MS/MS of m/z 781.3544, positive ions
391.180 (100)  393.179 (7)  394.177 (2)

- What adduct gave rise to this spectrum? [2M+H]+
- Molecular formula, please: C19H26N4O3S
- Instrument: Bruker timsTOF Pro 2
- Which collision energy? 20 eV
- Collision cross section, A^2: 266.7
